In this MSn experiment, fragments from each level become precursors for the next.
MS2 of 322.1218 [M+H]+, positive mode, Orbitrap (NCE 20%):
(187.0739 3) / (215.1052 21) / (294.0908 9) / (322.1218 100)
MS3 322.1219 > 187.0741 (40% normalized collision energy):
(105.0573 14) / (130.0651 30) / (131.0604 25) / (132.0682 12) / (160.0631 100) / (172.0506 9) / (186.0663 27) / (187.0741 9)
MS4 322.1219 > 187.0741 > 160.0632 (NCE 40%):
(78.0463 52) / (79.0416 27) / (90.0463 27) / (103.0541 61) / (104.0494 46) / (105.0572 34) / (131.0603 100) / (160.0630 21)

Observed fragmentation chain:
C15H20N3O3S+ -(C5H11O2S)-> C10H9N3O+ -(CHN)-> C9H8N2O+
1. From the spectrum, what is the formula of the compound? C15H19N3O3S
2. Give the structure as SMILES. CCCS(=O)(=O)Nc1cccc(-c2ccc(OCC)nn2)c1
